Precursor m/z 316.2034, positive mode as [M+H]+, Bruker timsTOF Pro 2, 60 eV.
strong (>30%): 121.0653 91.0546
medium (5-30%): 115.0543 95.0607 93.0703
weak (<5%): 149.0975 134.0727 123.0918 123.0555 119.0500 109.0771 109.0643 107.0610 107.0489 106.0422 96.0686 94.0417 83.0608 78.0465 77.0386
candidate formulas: C16H30NO3P (-0.7 ppm), C18H25N3O2 (+4.6 ppm), C11H22FN9O (+9.5 ppm); 19 CHNOPSFCl formulas within 10 ppm
formula: C18H25N3O2
diagnostic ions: 91.0546 = benzyl/tropylium; 77.0386 = phenyl
smiles: COc1ccccc1CC(C)NC1CCOC1c1nccn1C
